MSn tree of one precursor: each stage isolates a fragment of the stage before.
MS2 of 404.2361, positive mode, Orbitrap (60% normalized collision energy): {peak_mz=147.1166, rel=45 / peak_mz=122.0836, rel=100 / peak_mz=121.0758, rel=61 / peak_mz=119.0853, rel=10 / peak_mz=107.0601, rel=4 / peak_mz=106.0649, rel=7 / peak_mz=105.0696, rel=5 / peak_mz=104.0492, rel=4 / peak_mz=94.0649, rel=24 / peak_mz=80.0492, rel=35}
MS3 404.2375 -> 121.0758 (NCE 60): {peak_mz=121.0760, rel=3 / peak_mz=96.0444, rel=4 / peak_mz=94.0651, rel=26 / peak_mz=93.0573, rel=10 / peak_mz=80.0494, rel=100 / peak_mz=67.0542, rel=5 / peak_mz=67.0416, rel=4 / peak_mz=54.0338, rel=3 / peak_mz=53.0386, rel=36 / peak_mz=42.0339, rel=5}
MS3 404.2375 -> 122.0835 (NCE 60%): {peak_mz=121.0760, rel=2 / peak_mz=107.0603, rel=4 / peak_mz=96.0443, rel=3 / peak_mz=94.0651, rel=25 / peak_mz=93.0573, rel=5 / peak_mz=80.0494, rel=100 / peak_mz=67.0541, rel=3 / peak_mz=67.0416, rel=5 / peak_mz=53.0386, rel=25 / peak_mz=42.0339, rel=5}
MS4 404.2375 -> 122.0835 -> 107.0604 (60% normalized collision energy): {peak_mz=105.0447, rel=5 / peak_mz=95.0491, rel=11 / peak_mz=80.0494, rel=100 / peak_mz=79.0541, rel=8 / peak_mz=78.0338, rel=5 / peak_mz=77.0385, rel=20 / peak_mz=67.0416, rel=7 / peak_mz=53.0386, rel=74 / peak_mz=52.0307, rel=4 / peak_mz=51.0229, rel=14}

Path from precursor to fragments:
C22H34N3O2S+ -(C15H25NO2S)-> C7H9N2+
C22H34N3O2S+ -(C15H24NO2S)-> C7H10N2+ -(CH3)-> C6H7N2+
ADDUCT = [M+H]+
FORMULA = C22H33N3O2S
SMILES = Cc1c(C)c(C)c(S(=O)(=O)NCC(c2cccn2C)N2CCCC2)c(C)c1C
